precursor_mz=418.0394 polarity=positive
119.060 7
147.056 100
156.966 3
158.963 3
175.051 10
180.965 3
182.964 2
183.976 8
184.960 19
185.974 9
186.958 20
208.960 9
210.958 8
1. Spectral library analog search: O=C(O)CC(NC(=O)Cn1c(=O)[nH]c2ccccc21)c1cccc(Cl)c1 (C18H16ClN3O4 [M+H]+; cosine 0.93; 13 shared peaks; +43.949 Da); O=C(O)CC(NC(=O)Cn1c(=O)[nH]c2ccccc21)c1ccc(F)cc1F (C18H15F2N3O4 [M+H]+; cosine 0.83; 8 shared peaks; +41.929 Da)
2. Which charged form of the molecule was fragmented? [M+H]+
3. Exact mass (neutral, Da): 417.0324
4. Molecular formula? C18H16BrN3O4
5. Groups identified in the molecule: carboxylic acid; amide; benzene ring; imidazole; aryl bromide
6. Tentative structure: O=C(O)CC(NC(=O)Cn1c(=O)[nH]c2ccccc21)c1ccc(Br)cc1
7. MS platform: Bruker timsTOF Pro 2
8. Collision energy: 40 eV
9. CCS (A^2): 193.2
